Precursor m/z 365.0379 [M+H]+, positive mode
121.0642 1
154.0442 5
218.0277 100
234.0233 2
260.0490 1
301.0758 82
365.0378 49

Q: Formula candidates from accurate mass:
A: C14H12N4O4S2 (+1.7 ppm), C12H9FN8OS2 (-5.1 ppm), C15H12ClF3O5 (-5.3 ppm), C15H15Cl2FO5 (+7.0 ppm), C24H6F2O2 (-8.1 ppm); 170 CHNOPSFCl formulas within 10 ppm
Q: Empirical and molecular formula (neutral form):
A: C14H12N4O4S2
Q: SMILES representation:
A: Cn1ncnc1S(=O)(=O)Cc1csc(-c2ccc3c(c2)OCO3)n1
Q: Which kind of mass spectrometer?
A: Bruker timsTOF Pro 2
Q: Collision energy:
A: 20 eV
Q: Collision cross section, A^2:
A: 176.3
